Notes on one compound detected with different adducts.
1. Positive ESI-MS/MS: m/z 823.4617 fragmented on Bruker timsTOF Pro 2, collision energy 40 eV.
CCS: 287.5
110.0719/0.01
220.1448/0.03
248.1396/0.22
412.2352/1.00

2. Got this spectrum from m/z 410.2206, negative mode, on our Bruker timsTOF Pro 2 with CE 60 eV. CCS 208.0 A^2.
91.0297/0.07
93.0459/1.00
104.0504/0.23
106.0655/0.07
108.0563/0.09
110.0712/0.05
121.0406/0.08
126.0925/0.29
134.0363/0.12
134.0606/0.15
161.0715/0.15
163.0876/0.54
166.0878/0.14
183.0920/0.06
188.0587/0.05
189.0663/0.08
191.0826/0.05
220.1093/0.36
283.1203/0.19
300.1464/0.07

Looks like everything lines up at 411.2272 from 823.4617 as [2M+H]+; 411.2279 from 410.2206 as [M-H]- neutral.
FORMULA	C22H29N5O3
FRAGMENTS	from the [M-H]- precursor, 220.1093 C11H14N3O2-, 163.0876 C9H11N2O-, 126.0925 C7H12NO-, 104.0504 C7H6N-, 93.0459 C5H5N2-
SMILES	CNC(=O)c1cccc(CNC(=O)C(Cc2c[nH]cn2)NC(=O)C2CCCCC2)c1
